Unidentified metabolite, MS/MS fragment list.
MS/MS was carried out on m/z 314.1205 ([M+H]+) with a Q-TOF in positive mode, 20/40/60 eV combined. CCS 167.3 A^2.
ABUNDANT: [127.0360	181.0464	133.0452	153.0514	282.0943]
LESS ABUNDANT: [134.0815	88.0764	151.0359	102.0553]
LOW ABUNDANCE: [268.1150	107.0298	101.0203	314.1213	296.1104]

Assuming [M+H]+, what neutral mass results? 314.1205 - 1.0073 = 313.1132 Da.
formula_candidates=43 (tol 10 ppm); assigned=C15H17F2NO4; error=+2.1 ppm; rdbe=7
Assign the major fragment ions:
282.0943 C14H14F2NO3+, loss of methanol (CH4O)
181.0464 C10H7F2O+, loss of C5H11NO3
153.0514 C9H7F2+, loss of C6H11NO4
133.0452 C9H6F+, loss of C6H12FNO4
127.0360 C7H5F2+, loss of C8H13NO4
Bond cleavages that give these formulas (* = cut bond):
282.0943 *CCN(CC(=O)O)C(=O)C1CC1c1c(F)cccc1F
181.0464 *C(=O)C1CC1c1c(F)cccc1F
153.0514 *C1CC1c1c(F)cccc1F
127.0360 *C(*)c1c(F)cccc1F
Compound: COCCN(CC(=O)O)C(=O)C1CC1c1c(F)cccc1F; Formula: C15H17F2NO4
